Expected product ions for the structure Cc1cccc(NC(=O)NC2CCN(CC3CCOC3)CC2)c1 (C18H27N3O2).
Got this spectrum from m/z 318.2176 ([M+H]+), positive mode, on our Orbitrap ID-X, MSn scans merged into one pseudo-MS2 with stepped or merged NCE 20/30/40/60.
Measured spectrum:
42.0338	3
44.0494	8
55.0541	20
56.0493	10
69.0697	3
70.0649	22
83.0489	3
96.0805	4
98.0963	80
108.0806	2
139.0864	13
168.1383	16
185.1648	42
211.1442	38
217.1336	5
318.2172	100
